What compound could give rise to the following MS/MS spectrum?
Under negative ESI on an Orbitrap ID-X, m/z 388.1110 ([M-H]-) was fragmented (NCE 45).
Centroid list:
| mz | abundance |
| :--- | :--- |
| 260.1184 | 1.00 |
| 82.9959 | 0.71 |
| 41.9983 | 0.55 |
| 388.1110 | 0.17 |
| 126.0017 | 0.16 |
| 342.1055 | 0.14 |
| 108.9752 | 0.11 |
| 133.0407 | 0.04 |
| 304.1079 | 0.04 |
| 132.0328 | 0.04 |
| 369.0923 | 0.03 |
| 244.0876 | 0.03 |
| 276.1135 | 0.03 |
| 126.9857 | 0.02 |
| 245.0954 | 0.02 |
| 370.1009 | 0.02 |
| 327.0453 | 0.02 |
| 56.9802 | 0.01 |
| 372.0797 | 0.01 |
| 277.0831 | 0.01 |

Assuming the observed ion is [M-H]-, M is 388.1110 + 1.0073 = 389.1183 Da.
Formula: C22H19N3O2S, -3.9 ppm, RDBE 15 (one of 70 candidates at 5 ppm).
Here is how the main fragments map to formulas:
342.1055 C21H16N3S-, loss of CH2O2
260.1184 C17H14N3-, loss of C5H4O2S
126.0017 C5H4NOS-, loss of C17H14N2O
82.9959 C4H3S-, loss of C18H15N3O2
41.9983 CNO-, loss of C21H18N2OS; cyanate
Chemical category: Benzene and substituted derivatives / Anilides
Pretty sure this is CC(C)c1ccc(NC(=O)c2cccs2)c(-c2nc3ccccc3[nH]c2=O)c1 - formula checks out as C22H19N3O2S.
